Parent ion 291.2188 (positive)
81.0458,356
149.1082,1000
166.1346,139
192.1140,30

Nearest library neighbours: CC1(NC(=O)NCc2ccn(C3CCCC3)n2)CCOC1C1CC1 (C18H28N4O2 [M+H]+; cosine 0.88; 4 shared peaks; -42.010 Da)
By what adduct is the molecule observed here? [M+H]+
Formula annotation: C16H26N4O
Main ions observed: 192.1140 C10H14N3O+; 166.1346 C9H16N3+; 149.1082 C9H13N2+; 81.0458 C4H5N2+
In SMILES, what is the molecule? C=CCC(CC)NC(=O)NCc1ccn(C2CCCC2)n1
Substance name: 1-[(1-cyclopentyl-1H-pyrazol-3-yl)methyl]-3-(hex-5-en-3-yl)urea
Instrument: Bruker timsTOF Pro 2
CE: stepped 20/40/60 eV
Collision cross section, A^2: 173.2
